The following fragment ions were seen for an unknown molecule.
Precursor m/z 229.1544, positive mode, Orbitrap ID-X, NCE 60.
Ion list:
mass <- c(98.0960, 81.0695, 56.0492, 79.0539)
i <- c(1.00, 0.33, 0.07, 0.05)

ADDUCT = [M+H]+
FORMULA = C11H20N2O3
SMILES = CC(C)NC(=O)NC1(C(=O)O)CCCCC1
